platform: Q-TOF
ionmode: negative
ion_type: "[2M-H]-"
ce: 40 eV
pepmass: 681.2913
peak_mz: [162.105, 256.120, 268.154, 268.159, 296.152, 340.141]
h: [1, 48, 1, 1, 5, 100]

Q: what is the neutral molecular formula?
C17H19N5O3
What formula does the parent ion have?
C34H37N10O6-
Which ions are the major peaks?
340.141 C17H18N5O3-, 296.152 C16H18N5O-, 256.120 C13H14N5O-
Detected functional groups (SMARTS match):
carboxylic acid, amide, pyridine, piperidine
Exam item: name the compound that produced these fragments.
6-[3-(4-cyclopropyl-4H-1,2,4-triazol-3-yl)piperidine-1-carbonyl]pyridine-3-carboxylic acid
SMILES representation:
O=C(O)c1ccc(C(=O)N2CCCC(c3nncn3C3CC3)C2)nc1
